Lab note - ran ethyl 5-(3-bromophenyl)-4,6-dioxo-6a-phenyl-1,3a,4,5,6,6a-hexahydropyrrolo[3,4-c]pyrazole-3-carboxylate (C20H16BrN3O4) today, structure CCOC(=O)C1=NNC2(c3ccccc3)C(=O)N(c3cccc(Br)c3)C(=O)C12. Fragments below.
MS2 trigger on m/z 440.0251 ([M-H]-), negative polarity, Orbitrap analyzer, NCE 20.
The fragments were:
78.9181	4	Br-
85.0035	10	C2HN2O2-
113.0347	100	C4H5N2O2-
215.0812	3	C12H11N2O2-
339.9960	2
365.9745	3	C18H9BrNO3-
412.0164	13	C20H15BrNO4-
